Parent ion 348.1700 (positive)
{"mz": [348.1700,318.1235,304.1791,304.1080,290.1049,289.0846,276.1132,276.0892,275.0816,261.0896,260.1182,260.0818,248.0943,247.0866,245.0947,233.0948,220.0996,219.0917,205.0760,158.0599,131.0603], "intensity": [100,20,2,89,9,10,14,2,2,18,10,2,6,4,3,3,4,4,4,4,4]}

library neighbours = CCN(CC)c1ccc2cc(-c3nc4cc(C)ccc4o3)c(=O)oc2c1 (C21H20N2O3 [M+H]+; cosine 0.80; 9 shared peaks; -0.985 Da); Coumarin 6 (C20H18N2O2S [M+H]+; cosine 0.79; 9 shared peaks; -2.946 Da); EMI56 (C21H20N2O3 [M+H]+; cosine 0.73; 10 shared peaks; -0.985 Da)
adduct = [M+H]+
neutral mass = 347.1634
candidate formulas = C16H22ClN7 (+0.6 ppm), C21H21N3O2 (-1.9 ppm), C14H26F4NO2P (-2.9 ppm), C16H24F3N3S (-4.6 ppm); 23 CHNOPSFCl formulas within 5 ppm
formula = C21H21N3O2
precursor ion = C21H22N3O2+
fragments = 318.1235 C19H16N3O2+, 304.1080 C18H14N3O2+, 276.1132 C17H14N3O+
smiles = CCN(CC)c1ccc2cc(-c3nc4ccccc4n3C)c(=O)oc2c1
name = Coumarin 30
instrument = Orbitrap ID-X, MSn scans merged into one pseudo-MS2
collision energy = merged NCE 20/40/60
